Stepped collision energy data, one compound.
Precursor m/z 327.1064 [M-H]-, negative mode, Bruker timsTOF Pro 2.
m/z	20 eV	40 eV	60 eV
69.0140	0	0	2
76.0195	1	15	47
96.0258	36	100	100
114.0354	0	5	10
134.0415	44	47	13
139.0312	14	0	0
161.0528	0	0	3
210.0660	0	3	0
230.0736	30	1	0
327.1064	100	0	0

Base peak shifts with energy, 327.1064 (C17H13F2N4O-) first, then 96.0258 (C5H3FN-) at the top of the ramp.
{"fragments": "230.0736 C12H9FN3O-, 139.0312 C6H4FN2O-, 96.0258 C5H3FN-, 76.0195 C5H2N-", "formula": "C17H14F2N4O", "smiles": "c1cc(F)ccc1-n1ccc(CCNC(=O)c2cncc(F)c2)n1", "name": "5-fluoro-N-{2-[1-(4-fluorophenyl)-1H-pyrazol-3-yl]ethyl}pyridine-3-carboxamide"}
